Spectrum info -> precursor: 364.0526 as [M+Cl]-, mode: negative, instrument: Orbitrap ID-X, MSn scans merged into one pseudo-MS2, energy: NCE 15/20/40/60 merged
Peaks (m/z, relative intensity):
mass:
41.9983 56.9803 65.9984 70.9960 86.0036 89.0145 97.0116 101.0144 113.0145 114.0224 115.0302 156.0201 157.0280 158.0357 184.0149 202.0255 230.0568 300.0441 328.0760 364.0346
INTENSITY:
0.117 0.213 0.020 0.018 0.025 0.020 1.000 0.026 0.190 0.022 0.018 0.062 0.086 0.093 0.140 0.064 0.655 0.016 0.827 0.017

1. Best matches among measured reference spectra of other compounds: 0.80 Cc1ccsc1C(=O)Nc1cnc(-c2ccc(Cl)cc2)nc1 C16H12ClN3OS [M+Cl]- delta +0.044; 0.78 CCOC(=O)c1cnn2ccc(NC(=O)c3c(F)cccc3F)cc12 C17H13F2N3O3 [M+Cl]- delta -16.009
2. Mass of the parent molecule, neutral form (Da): 329.0834
3. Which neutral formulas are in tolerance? C8H16F5N3O3S (-0.2 ppm), C16H15N3O3S (-0.6 ppm), C11H16ClN7OS (+2.0 ppm); 37 CHNOPSFCl formulas within 5 ppm
4. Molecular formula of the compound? C16H15N3O3S
5. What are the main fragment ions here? 328.0760 C16H14N3O3S-, 230.0568 C11H8N3O3-, 184.0149 C9H2N3O2-, 158.0357 C8H4N3O-, 157.0280 C8H3N3O-, 113.0145 C7HN2-, 97.0116 C5H5S-, 41.9983 CNO-
6. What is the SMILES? CCOC(=O)c1cnn2ccc(NC(=O)c3cc(C)cs3)cc12
